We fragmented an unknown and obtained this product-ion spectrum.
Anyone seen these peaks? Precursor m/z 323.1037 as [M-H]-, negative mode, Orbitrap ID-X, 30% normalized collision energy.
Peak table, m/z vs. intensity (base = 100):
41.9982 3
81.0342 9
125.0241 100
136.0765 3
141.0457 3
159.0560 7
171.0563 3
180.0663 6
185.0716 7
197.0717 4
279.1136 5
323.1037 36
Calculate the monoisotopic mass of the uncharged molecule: 324.1110. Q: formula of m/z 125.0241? C6H5O3-. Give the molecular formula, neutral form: C18H16N2O4. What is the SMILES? Cc1cc(OC2CN(C(=O)c3ccc4[nH]ccc4c3)C2)cc(=O)o1.
